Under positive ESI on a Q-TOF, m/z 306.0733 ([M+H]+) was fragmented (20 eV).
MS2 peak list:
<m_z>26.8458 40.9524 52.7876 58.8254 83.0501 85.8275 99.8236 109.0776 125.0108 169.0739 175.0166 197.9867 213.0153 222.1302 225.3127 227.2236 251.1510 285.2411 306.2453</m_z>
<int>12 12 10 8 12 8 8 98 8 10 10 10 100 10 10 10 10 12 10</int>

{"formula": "C14H15N3OS2", "smiles": "O=C(Nc1ccccc1)C(C)Sc1nnc(C2CC2)s1"}
